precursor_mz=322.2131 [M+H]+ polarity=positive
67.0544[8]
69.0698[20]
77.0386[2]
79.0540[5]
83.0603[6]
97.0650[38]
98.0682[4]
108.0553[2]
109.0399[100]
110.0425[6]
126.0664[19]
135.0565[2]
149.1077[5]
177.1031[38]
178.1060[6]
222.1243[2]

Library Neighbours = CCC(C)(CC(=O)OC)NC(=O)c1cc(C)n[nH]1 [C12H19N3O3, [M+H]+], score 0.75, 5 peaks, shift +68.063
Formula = C17H27N3O3
Smiles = COCC1(NC(=O)c2cc(C)n(C(C)C3CC3)n2)CCOCC1
Name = 1-(1-cyclopropylethyl)-N-[4-(methoxymethyl)oxan-4-yl]-5-methyl-1H-pyrazole-3-carboxamide
Instrument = Bruker timsTOF Pro 2
Collision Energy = 40 eV
Ccs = 179.1
